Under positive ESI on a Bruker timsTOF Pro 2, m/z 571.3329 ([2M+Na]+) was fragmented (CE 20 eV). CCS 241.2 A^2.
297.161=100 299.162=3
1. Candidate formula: C13H26N2O2S
2. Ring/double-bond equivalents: 2
